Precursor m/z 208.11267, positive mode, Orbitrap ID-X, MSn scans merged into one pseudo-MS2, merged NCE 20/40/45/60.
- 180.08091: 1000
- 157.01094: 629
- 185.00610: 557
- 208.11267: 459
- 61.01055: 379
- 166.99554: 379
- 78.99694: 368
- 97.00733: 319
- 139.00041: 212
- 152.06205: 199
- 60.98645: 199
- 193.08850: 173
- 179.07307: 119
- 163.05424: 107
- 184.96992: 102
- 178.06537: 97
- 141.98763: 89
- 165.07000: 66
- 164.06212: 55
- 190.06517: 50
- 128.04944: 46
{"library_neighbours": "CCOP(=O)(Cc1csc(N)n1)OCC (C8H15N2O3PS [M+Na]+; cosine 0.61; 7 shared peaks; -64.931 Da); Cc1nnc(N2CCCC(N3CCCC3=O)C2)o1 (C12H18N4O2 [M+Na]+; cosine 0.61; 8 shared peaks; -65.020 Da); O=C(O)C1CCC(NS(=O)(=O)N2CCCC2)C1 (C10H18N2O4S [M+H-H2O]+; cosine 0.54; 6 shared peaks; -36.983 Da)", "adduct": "[M+H-H2O]+", "neutral_mass": "225.1154", "candidate_formulas": "C7H17ClFN5 (+1.4 ppm), C12H16FNO2 (-2.4 ppm), C15H15NO (+2.6 ppm), C5H13F2N7O (+4.4 ppm)", "formula": "C15H15NO", "precursor_ion": "C15H14N+", "neutral_losses": "C2H4 (ethylene) to 180.08091", "smiles": "c1(-c2ccc(C3CC3N)cc2)cccc(O)c1", "name": "OG-L002"}
